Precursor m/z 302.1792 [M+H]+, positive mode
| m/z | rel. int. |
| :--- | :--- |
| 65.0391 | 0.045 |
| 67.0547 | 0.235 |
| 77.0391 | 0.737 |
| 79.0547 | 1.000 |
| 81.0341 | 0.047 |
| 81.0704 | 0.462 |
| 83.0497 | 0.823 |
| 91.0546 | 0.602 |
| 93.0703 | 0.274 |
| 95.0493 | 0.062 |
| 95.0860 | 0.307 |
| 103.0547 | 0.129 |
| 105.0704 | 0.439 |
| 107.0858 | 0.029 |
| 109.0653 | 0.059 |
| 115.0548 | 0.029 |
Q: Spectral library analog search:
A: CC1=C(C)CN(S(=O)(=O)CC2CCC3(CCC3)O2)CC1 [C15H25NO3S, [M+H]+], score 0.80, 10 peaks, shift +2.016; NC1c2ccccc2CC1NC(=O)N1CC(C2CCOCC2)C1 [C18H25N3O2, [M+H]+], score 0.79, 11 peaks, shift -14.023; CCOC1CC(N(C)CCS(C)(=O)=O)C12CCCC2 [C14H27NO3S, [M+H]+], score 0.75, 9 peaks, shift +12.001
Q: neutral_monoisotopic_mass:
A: 301.1712
Q: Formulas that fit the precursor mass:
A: C15H27NO3S (+2.5 ppm), C16H20FN5 (+5.5 ppm), C10H25F2N5OS (-9.5 ppm); 12 CHNOPSFCl formulas within 10 ppm
Q: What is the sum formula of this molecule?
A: C15H27NO3S
Q: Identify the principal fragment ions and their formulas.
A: 83.0497 C5H7O+, 79.0547 C6H7+, 77.0391 C6H5+
Q: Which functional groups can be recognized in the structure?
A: sulfone; secondary amine
Q: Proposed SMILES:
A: CCS(=O)(=O)CC(C)NC1C2CCOC2C12CCCC2
Q: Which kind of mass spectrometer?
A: Bruker timsTOF Pro 2
Q: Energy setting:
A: 60 eV
Q: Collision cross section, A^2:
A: 170.1
